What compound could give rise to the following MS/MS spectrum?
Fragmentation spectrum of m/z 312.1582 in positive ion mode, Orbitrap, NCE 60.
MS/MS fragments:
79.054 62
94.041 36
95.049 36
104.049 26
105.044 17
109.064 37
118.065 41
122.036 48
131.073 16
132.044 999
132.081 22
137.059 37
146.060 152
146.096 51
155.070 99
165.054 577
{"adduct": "[M+H]+", "formula": "C19H21NO3", "smiles": "COc1ccc(C(=O)N2CCCCc3ccccc32)cc1OC", "name": "1-(3,4-dimethoxybenzoyl)-2,3,4,5-tetrahydro-1H-1-benzazepine"}
